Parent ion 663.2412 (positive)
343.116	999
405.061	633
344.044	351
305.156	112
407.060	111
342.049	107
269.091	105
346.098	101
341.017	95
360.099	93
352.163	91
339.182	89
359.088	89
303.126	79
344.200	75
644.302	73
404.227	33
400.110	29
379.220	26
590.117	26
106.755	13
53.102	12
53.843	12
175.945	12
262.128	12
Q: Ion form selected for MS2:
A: [2M+Na]+
Q: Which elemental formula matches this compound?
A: C18H16N4O2
Q: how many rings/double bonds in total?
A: 13
Q: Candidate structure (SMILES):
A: Cc1ccc(Cn2cccc(NC(=O)c3cnccn3)c2=O)cc1
Q: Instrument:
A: Bruker timsTOF Pro 2
Q: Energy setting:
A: 40 eV
Q: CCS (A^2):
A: 238.1
